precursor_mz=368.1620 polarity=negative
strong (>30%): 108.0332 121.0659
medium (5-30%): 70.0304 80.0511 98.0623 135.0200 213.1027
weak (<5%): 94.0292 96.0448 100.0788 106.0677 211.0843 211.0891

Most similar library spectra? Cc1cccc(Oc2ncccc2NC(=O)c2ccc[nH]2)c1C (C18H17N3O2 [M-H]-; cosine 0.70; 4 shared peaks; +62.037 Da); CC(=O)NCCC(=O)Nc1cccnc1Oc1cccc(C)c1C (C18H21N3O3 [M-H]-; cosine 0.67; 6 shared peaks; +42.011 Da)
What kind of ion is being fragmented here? [M-H]-
Which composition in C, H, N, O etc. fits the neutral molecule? C20H23N3O4
Precursor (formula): C20H22N3O4-
Can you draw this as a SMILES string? Cc1cccc(Oc2ncccc2NC(=O)C(=O)N2CCCC(O)C2)c1C
MS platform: Bruker timsTOF Pro 2
Energy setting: 60 eV
Collision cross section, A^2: 187.4
